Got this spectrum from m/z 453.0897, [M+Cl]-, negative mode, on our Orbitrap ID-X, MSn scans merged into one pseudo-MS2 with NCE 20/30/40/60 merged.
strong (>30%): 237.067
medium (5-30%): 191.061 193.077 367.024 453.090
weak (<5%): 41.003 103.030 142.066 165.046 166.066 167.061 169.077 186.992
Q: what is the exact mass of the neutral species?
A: 418.1208
Q: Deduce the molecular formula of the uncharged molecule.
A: C20H20ClFN4O3
Q: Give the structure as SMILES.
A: c1c(N2CCC(Nc3cccc(C(=O)NCC(=O)NC)c3)C2=O)ccc(Cl)c1F
